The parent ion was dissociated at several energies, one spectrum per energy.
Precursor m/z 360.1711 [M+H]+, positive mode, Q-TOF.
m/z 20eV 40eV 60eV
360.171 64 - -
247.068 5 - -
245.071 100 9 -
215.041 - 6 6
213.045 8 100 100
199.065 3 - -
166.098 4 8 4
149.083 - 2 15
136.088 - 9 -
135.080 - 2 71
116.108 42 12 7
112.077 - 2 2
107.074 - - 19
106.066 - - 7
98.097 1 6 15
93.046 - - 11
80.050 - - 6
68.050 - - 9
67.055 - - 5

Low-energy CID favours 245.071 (C8H13N4O3S+), whereas high-energy CID favours 213.045 (C7H9N4O2S+).
Formula	C14H25N5O4S
Smiles	COCc1nc2n(n1)CCCC2NS(=O)(=O)N1CC(C)OC(C)C1
